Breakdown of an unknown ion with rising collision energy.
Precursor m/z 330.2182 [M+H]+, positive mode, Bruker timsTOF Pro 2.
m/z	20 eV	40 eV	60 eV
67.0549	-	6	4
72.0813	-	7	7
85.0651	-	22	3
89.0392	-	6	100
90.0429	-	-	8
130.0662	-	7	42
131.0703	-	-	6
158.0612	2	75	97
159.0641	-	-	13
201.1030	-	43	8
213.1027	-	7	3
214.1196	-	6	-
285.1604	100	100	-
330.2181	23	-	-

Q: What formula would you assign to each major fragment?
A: 285.1604 C17H21N2O2+, 201.1030 C12H13N2O+, 158.0612 C10H8NO+, 130.0662 C9H8N+, 85.0651 C5H9O+
Q: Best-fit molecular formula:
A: C19H27N3O2
Q: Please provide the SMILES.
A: CN(C)CCN(CC1CCCO1)C(=O)c1cc2ccccc2n1C
